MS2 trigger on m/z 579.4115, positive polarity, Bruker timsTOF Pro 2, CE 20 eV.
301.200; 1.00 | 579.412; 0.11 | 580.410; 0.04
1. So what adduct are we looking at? [2M+Na]+
2. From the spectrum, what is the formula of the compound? C15H26N4O
3. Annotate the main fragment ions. 301.200 C15H26N4NaO+
